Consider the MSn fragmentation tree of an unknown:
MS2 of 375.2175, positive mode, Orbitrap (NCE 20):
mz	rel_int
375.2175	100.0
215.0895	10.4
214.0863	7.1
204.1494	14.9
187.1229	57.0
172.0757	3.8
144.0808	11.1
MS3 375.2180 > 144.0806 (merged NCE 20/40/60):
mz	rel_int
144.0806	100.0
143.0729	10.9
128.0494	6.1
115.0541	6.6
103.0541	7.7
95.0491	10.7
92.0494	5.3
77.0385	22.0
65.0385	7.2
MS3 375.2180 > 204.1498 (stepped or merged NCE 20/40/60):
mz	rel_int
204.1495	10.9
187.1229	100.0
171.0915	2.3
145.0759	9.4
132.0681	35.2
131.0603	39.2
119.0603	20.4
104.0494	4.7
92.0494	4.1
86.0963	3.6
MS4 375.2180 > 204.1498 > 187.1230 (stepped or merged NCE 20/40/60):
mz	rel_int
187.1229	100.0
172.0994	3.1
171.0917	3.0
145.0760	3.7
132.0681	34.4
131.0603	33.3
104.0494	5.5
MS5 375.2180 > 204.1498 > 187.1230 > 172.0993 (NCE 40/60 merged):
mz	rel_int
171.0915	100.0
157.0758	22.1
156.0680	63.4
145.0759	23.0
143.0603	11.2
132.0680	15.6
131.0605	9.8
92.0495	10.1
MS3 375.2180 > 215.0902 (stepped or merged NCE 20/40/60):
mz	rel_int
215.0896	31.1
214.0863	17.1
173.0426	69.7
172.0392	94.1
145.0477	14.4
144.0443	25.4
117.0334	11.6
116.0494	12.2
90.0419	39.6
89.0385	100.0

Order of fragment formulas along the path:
C23H27N4O+ -(C13H17N3O)-> C10H10N+
C23H27N4O+ -(C11H9NO)-> C12H18N3+ -(H3N)-> C12H15N2+ -(CH3)-> C11H12N2+
{"adduct": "[M+H]+", "formula": "C23H26N4O", "smiles": "CC(C)CC(NC(=O)Cc1cn(C)c2ccccc12)c1nc2ccccc2[nH]1"}
